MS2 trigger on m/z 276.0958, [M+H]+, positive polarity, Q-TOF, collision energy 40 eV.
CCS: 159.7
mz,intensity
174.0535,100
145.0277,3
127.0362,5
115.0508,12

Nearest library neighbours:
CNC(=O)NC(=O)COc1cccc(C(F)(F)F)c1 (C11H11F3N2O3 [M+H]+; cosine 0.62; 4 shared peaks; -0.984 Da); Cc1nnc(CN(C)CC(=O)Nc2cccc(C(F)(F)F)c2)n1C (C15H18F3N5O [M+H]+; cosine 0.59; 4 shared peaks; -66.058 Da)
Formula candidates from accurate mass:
C6H18FN5O2S2 (-0.3 ppm), C11H12F3N3O2 (+1.3 ppm), C11H15F2N3OS (-6.8 ppm), C13H13N3O4 (-7.6 ppm); 24 CHNOPSFCl formulas within 10 ppm
Which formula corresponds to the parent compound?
C11H12F3N3O2
Ion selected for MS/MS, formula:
C11H13F3N3O2+
IHD?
6
Predicted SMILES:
c1(NCC(=O)NC(=O)NC)cccc(C(F)(F)F)c1
